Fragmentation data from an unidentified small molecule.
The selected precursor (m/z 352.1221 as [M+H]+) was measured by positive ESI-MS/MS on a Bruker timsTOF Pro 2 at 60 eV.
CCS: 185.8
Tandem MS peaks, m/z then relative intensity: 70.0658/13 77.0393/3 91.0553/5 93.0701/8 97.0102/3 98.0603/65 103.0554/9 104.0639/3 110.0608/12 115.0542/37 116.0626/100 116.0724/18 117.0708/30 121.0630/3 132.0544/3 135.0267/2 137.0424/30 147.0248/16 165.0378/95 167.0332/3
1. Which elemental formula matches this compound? C17H21NO5S
2. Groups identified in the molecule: carboxylic acid; amide; benzene ring; pyrrolidine
3. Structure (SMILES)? O=C(O)C1CCN(C(=O)CCS(=O)(=O)c2ccc3c(c2)CCC3)C1
